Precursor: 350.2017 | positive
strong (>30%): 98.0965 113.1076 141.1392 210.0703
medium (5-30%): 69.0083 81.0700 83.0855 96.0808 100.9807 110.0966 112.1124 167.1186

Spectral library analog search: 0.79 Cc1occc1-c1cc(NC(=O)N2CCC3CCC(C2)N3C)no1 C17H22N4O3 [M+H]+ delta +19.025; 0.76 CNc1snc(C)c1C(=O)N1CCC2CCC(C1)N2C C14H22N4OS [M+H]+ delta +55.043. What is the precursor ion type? [M+H]+. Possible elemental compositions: C17H27N5OS (+2.3 ppm), C9H26ClF2N9O (+7.8 ppm), C17H24FN5O2 (+8.6 ppm); 28 CHNOPSFCl formulas within 10 ppm. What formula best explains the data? C17H27N5OS. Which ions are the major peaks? 210.0703 C9H12N3OS+; 141.1392 C8H17N2+; 113.1076 C6H13N2+; 98.0965 C6H12N+; 96.0808 C6H10N+. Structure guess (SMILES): O=C(Nc1nnc(CC2CCCC2)s1)N1CCC2CCC(C1)N2C. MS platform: Bruker timsTOF Pro 2. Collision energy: 60 eV. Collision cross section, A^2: 187.4.
